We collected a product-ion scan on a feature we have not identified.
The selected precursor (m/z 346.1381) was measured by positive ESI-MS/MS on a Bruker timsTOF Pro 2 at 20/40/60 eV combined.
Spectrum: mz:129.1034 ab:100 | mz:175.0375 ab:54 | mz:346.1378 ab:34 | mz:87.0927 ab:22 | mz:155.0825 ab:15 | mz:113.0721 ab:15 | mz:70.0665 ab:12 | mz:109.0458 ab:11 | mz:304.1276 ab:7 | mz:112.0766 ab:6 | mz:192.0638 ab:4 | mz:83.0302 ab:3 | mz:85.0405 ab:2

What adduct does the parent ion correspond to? [M+H]+. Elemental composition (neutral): C15H18F3N3O3. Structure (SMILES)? C(C)(=O)N1CCC(NC(=O)NCc2cccc(OC(F)(F)F)c2)C1.
